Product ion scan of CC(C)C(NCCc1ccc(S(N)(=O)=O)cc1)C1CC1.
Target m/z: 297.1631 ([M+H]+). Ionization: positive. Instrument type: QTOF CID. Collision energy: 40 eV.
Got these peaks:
m/z|height|annotation
69.0705|126|C5H9+
77.0389|112|C6H5+
79.9803|120|H2NO2S+
93.0709|80|C7H9+
97.1018|192|C7H13+
103.0549|670|C8H7+
105.0698|234|C8H9+
107.0506|116|
120.0814|999|C8H10N+
121.0659|399|
167.0172|326|C8H7O2S+
184.0435|726|C8H10NO2S+
